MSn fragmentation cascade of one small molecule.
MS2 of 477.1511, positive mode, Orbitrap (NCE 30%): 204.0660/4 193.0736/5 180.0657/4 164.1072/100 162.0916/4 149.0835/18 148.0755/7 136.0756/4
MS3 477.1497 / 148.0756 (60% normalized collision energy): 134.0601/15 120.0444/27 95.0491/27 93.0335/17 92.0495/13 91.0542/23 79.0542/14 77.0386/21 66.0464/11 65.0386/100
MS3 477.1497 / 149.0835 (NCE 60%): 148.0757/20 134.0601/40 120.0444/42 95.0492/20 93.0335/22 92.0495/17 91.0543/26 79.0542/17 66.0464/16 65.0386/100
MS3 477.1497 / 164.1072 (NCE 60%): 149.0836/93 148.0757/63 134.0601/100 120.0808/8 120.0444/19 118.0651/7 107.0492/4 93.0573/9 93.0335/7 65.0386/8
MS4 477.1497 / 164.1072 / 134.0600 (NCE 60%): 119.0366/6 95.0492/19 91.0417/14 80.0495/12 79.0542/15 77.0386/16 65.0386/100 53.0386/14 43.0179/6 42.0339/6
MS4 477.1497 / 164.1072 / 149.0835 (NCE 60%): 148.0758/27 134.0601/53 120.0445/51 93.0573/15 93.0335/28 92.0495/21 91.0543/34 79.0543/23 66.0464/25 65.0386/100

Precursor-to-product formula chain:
C22H25N2O10+, minus C13H15NO9 gives C9H10NO+
C22H25N2O10+, minus C13H14NO9 gives C9H11NO+
C22H25N2O10+, minus C12H11NO9 gives C10H14NO+, minus C2H6 gives C8H8NO+
C22H25N2O10+, minus C12H11NO9 gives C10H14NO+, minus CH3 gives C9H11NO+
ADDUCT: [M+H]+
FORMULA: C22H24N2O10
CLASS: Carboxylic acids and derivatives / Tetracarboxylic acids and derivatives
NAME: BAPTA
SMILES: O=C(O)CN(CC(=O)O)c1ccccc1OCCOc1ccccc1N(CC(=O)O)CC(=O)O
